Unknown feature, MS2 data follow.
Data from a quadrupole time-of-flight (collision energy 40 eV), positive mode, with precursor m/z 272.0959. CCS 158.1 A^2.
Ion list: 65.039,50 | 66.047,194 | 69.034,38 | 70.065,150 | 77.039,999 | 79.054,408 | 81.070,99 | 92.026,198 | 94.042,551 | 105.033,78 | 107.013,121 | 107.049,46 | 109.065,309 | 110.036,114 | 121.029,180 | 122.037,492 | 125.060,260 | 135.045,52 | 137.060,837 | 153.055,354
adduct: [M+H]+
diagnostic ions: 77.039 = phenyl; 70.065 = pyrrolinium (proline/pyrrolidine immonium)
formula: C12H17NO4S
rdbe: 5
groups: methoxy; sulfonamide; benzene ring; pyrrolidine
smiles: COc1ccc(S(=O)(=O)N2CCCC2)cc1OC
